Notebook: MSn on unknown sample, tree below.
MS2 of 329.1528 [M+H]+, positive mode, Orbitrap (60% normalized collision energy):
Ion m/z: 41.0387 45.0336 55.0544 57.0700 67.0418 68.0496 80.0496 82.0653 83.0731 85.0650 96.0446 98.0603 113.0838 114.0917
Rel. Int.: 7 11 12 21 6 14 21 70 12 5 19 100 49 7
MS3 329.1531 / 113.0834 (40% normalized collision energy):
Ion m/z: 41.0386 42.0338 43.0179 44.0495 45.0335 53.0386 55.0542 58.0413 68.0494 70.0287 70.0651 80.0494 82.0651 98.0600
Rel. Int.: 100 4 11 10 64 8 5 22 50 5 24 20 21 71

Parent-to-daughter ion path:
C15H25N2O4S+, minus C9H14NO3S gives C6H11NO+
Formula	C15H24N2O4S
Smiles	COC1CC(COc2cccnc2)N(S(=O)(=O)CC(C)C)C1
